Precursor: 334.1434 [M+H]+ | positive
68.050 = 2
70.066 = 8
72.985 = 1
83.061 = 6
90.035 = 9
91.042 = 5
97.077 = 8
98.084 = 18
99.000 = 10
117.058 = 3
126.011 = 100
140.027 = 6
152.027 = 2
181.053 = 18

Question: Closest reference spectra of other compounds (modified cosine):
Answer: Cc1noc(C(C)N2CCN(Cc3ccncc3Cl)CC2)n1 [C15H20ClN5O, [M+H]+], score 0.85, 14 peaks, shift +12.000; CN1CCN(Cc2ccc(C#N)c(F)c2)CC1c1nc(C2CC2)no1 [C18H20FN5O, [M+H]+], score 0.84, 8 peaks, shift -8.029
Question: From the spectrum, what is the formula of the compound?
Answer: C16H20ClN5O
Question: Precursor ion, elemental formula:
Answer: C16H21ClN5O+
Question: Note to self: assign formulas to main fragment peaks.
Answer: 181.053 C9H10ClN2+; 126.011 C6H5ClN+; 98.084 C5H10N2+; 90.035 C6H4N+; 70.066 C4H8N+
Question: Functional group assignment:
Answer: tertiary amine, pyridine, piperazine, aryl chloride
Question: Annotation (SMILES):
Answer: CN1CCN(Cc2ccncc2Cl)CC1c1nc(C2CC2)no1
Question: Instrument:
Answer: Bruker timsTOF Pro 2
Question: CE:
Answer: 60 eV
Question: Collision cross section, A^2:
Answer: 172.6
